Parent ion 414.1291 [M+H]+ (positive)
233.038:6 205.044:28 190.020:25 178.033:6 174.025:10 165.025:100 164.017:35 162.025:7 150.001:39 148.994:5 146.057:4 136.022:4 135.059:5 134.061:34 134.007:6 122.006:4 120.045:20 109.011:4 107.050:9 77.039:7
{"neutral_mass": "413.1209", "formula": "C21H20FN3O3S", "fragments": "120.045 C7H6NO+; 107.050 C7H7O+; 77.039 C6H5+", "groups": "amide, methoxy, aniline nitrogen, benzene ring, morpholine, thiazole, aryl fluoride", "smiles": "COc1ccc(Nc2nc(C(=O)N3CCOC(c4ccccc4F)C3)cs2)cc1", "instrument": "Bruker timsTOF Pro 2", "collision_energy": "60 eV", "ccs": "202.4"}
